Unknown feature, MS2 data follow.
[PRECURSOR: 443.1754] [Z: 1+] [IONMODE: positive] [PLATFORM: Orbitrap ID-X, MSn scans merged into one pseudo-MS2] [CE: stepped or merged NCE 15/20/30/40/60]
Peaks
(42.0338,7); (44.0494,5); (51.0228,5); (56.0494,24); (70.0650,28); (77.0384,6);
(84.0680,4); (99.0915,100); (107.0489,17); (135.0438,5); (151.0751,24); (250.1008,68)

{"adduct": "[M+H]+", "formula": "C22H26N4O4S", "smiles": "COc1ccc(CNC(=O)N2CCN(Cc3nc(-c4ccco4)cs3)CC2)cc1OC"}
